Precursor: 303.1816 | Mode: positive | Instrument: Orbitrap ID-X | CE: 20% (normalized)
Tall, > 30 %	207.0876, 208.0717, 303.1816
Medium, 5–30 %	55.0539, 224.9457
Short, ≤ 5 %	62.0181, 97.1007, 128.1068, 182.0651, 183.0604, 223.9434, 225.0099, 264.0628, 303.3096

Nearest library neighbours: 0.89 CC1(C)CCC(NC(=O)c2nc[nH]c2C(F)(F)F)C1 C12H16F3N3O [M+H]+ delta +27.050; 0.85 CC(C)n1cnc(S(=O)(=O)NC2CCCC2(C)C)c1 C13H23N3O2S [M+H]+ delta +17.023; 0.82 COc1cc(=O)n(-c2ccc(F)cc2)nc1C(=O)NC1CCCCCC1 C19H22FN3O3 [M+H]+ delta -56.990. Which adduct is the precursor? [M+H]+. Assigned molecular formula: C16H22N4O2. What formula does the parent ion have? C16H23N4O2+. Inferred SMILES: CCOc1ccc2nc(C(=O)NC3CCCCCC3)cn2n1.
